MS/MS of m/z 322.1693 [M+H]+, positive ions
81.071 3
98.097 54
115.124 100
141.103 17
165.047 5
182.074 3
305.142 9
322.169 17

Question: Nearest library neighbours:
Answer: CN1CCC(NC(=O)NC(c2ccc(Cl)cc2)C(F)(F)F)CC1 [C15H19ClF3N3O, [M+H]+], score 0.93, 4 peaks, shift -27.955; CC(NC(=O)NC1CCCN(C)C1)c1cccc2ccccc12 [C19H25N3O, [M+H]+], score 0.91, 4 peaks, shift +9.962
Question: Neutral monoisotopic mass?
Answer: 321.1608
Question: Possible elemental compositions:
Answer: C13H25FN3O3P (+0.8 ppm), C15H23N5OS (-1.0 ppm), C17H24ClN3O (+3.8 ppm), C18H19N5O (+9.5 ppm); 25 CHNOPSFCl formulas within 10 ppm
Question: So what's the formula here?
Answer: C17H24ClN3O
Question: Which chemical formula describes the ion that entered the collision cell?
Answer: C17H25ClN3O+
Question: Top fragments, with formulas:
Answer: 305.142 C17H22ClN2O+, 165.047 C10H10Cl+, 141.103 C7H13N2O+, 115.124 C6H15N2+, 98.097 C6H12N+
Question: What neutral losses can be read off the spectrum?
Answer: H3N (ammonia) to 305.142
Question: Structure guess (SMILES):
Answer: NC1CCCCC1NC(=O)NC1CC(c2ccc(Cl)cc2)C1
Question: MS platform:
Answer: Bruker timsTOF Pro 2
Question: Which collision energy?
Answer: 20 eV
